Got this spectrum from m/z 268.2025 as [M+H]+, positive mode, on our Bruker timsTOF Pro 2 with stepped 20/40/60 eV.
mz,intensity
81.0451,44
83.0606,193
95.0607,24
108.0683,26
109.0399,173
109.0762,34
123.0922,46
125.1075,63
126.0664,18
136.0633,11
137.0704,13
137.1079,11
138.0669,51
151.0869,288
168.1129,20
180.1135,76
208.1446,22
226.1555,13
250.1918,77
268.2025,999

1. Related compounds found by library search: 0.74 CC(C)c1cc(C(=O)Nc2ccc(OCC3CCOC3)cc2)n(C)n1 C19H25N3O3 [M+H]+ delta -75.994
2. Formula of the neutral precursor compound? C14H25N3O2
3. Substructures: amide; alcohol; pyrazole
4. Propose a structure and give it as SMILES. CCC(C)C(O)CNC(=O)c1cc(C(C)C)nn1C
